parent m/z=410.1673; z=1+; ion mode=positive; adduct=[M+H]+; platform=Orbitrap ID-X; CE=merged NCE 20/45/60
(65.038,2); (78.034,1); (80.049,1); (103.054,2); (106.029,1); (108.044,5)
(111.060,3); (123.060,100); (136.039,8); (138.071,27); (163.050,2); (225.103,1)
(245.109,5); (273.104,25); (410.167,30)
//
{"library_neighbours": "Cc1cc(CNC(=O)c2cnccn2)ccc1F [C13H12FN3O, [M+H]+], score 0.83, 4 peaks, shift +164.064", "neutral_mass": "409.1602", "formula": "C23H21F2N3O2", "fragments": "273.104 C15H14FN2O2+; 245.109 C14H14FN2O+; 138.071 C8H9FN+; 136.039 C7H6NO2+; 123.060 C8H8F+; 111.060 C7H8F+; 108.044 C6H6NO+", "groups": "amide; benzene ring; pyridine; aryl fluoride", "smiles": "Cc1cc(CNC(=O)c2cncc(C(=O)NCc3ccc(F)c(C)c3)c2)ccc1F"}
